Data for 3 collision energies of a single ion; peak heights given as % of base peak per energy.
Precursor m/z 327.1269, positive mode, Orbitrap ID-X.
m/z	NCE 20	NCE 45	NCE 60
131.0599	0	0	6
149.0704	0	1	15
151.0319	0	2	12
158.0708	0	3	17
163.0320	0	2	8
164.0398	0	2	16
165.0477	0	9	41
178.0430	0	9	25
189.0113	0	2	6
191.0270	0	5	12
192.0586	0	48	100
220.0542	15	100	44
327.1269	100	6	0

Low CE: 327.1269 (C17H19N4OS+) most intense. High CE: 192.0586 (C9H10N3S+) most intense.
Question: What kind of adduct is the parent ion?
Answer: [M+H]+
Question: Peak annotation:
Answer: 220.0542 C10H10N3OS+; 192.0586 C9H10N3S+; 191.0270 C9H7N2OS+; 178.0430 C8H8N3S+; 151.0319 C7H7N2S+
Question: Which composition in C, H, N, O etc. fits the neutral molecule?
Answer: C17H18N4OS
Question: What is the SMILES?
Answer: c1ccc(CNC(=O)c2sc3nccc(N(C)C)c3c2N)cc1
Question: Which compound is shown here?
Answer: 3-amino-N-benzyl-4-(dimethylamino)thieno[2,3-b]pyridine-2-carboxamide
